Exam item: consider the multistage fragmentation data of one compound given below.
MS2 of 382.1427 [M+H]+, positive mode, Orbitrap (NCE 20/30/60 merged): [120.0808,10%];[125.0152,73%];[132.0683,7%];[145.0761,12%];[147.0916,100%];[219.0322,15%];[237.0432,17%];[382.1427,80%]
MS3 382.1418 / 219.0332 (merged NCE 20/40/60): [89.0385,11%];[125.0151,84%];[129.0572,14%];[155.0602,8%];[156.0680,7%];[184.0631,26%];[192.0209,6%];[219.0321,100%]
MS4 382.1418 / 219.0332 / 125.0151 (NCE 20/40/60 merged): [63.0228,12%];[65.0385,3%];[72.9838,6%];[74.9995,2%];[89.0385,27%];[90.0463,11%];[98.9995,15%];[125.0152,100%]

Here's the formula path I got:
C20H21ClN5O+, minus C9H13N3 gives C11H8ClN2O+, minus C4H2N2O gives C7H6Cl+
Give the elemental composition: C20H20ClN5O. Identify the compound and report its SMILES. CN(C)c1ccc(C=NNC(=O)c2ccn(Cc3ccc(Cl)cc3)n2)cc1.
